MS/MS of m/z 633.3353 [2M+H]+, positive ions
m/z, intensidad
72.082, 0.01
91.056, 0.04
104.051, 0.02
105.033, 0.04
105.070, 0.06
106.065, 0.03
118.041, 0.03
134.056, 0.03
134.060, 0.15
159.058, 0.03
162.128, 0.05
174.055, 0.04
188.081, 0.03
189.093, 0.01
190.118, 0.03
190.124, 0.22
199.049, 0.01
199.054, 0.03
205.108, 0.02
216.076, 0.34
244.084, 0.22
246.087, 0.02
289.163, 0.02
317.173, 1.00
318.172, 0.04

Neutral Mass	316.1648
Formula	C15H20N6O2
Precursor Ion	C30H41N12O4+
Fragments	317.173 C15H21N6O2+, 244.084 C11H10N5O2+, 190.124 C12H16NO+, 174.055 C10H8NO2+, 162.128 C11H16N+, 134.060 C8H8NO+, 105.033 C7H5O+, 91.056 C7H7+
Smiles	CCC(C)NC(=O)c1ccc(CNC(=O)Cn2cnnn2)cc1
Instrument	Bruker timsTOF Pro 2
Collision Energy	stepped 20/40/60 eV
Ccs	236.9
